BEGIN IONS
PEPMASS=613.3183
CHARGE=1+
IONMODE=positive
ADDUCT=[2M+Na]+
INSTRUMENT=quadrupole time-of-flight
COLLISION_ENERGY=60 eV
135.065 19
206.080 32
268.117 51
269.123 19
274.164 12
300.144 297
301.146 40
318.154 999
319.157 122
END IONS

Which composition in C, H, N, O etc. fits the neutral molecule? C13H21N5O3
Annotated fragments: 318.154 C13H21N5NaO3+, 268.117 C12H15N5NaO+
Hydrogen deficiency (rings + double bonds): 6
Give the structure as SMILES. COC1CCCCN(CC(=O)Nc2nc(C)n(C)n2)C1=O
